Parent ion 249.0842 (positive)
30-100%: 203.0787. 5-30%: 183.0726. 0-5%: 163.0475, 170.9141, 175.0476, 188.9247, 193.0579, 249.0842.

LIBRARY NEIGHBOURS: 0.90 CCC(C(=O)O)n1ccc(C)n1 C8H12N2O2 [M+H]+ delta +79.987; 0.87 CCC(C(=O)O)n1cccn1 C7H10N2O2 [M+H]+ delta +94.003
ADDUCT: [M+H]+
FORMULA: C10H11F3N2O2
FRAGMENTS: 203.0787 C9H10F3N2+; 183.0726 C9H9F2N2+
GROUPS: carboxylic acid, pyrazole, trifluoromethyl
SMILES: CC(C(=O)O)n1nc(C(F)(F)F)cc1C1CC1
INSTRUMENT: Orbitrap ID-X
COLLISION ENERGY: NCE 30
